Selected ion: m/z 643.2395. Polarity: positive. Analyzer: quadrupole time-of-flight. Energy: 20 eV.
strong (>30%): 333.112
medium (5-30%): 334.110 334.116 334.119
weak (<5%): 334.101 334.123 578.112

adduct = [2M+Na]+
formula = C14H16F2N4O2
precursor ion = C28H32F4N8NaO4+
